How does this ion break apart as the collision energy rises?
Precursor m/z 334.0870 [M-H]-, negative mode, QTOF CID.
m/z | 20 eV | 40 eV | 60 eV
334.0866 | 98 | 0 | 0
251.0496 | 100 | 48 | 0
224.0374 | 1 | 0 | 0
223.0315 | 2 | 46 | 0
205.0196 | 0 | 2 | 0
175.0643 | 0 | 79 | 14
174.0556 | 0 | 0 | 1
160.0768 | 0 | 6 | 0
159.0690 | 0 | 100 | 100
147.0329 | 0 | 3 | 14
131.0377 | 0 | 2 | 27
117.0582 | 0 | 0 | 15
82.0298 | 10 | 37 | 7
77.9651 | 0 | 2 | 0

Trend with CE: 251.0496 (C11H11N2O3S-) dominant early, 159.0690 (C10H9NO-) dominant late.
formula	C15H17N3O4S
smiles	Cc1cnc(CNS(=O)(=O)c2ccc3c(c2)CCCC(=O)N3)o1
